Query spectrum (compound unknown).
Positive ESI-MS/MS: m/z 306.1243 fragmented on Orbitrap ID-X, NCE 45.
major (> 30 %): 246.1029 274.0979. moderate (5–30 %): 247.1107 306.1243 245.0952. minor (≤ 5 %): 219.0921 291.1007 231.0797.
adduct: [M+H]+
formula: C18H15N3O2
smiles: COC(=O)c1c(-c2ccccc2)nc2n(C)c3ccccc3n12
